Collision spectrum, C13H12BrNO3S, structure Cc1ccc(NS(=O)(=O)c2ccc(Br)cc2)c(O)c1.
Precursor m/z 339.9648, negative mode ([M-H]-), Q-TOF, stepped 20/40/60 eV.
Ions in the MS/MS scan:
78.920 36 Br-
154.949 27 C6H4Br-
218.912 100 C6H4BrO2S-
339.964 4 C13H11BrNO3S-
Ion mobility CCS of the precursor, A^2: 166.1
